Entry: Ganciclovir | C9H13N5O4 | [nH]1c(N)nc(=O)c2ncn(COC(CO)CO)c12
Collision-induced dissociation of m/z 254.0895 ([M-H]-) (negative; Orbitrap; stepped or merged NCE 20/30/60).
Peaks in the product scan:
<peaks>
41.0140 (3.4)
41.9981 (2.7) (CNO-)
65.0140 (7.2)
66.0093 (5.8)
67.0297 (2.7)
92.0250 (19.2)
107.0359 (3.0) (C4H3N4-)
108.0199 (4.3)
119.0359 (13.9) (C5H3N4-)
120.0198 (2.4) (C5H2N3O-)
126.0305 (10.0)
133.0151 (26.1) (C5HN4O-)
150.0413 (81.5) (C5H4N5O-)
162.0412 (23.1) (C6H4N5O-)
254.0883 (100.0) (C9H12N5O4-)
</peaks>
